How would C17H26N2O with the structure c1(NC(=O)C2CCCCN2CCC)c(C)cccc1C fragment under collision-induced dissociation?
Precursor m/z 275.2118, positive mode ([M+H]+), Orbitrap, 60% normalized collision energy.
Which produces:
s over 30% at m/z 84.081, 126.127.
m 5 to 30% at m/z 56.049, 98.096.
